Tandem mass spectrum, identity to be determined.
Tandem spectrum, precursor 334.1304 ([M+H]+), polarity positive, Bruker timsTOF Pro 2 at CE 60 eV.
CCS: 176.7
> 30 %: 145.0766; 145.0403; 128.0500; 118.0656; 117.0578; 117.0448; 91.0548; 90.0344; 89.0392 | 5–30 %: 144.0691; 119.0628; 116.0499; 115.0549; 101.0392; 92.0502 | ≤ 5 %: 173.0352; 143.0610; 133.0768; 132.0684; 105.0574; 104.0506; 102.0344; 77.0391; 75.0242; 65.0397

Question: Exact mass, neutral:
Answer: 333.1226
Question: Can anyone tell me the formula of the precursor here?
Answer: C18H16N5O2+
Question: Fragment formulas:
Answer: 145.0766 C9H9N2+; 145.0403 C8H5N2O+; 144.0691 C9H8N2+; 128.0500 C9H6N+; 119.0628 C7H7N2+; 117.0448 C7H5N2+; 116.0499 C8H6N+; 91.0548 C7H7+
Question: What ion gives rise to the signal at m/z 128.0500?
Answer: C9H6N+
Question: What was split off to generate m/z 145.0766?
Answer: C9H7N3O2
Question: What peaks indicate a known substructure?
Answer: 91.0548 = benzyl/tropylium; 77.0391 = phenyl
Question: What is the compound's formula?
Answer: C18H15N5O2
Question: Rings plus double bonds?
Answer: 14
Question: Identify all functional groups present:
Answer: amide; benzene ring; pyrazole
Question: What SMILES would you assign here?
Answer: O=C(NCCc1ccc2[nH]ncc2c1)c1n[nH]c2ccccc2c1=O
Question: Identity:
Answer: N-[2-(1H-indazol-5-yl)ethyl]-4-oxo-1,4-dihydrocinnoline-3-carboxamide
